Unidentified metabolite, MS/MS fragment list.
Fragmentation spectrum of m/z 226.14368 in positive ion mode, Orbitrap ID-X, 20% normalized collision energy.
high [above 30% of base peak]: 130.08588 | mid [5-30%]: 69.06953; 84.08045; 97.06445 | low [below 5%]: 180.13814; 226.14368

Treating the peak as [M+H]+ leaves a neutral of 226.14368 - 1.0073 = 225.1364 Da.
Formula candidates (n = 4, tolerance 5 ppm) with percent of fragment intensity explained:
C12H19NO3 -0.4 ppm, 100%
C10H21F2NS +0.6 ppm, 24%
C6H20N5O2P +4.2 ppm, 94%
Final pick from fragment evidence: C12H19NO3, at -0.4 ppm, RDBE 4.
Working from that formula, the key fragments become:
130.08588 C6H12NO2+, loss of C6H8O
97.06445 C6H9O+, loss of C6H11NO2
84.08045 C5H10N+, loss of C7H10O3; tetrahydropyridinium (piperidine type)
69.06953 C5H9+, loss of C7H11NO3
Confirmed: O=C(O)C1CCCCN1C(=O)C1CCCC1 (C12H19NO3).
